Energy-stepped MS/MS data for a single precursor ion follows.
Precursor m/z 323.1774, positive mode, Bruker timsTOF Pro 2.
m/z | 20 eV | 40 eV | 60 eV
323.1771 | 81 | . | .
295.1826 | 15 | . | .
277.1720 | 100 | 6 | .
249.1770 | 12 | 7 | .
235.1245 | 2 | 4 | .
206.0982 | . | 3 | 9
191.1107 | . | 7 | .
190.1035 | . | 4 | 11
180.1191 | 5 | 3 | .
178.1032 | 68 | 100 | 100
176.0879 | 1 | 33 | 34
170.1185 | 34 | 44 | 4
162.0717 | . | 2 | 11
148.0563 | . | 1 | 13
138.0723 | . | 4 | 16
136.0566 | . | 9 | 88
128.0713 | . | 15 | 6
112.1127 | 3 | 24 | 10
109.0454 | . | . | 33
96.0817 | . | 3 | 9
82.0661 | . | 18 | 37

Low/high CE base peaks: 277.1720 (C16H22FN2O+) / 178.1032 (C11H13FN+).
{"adduct": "[M+H]+", "fragments": "295.1826 C16H24FN2O2+; 277.1720 C16H22FN2O+; 249.1770 C15H22FN2+; 190.1035 C12H13FN+; 178.1032 C11H13FN+; 176.0879 C11H11FN+; 170.1185 C9H16NO2+; 162.0717 C10H9FN+", "formula": "C17H23FN2O3", "smiles": "CCCN(CC(=O)O)C1CCCN(c2cc(C)ccc2F)C1=O"}
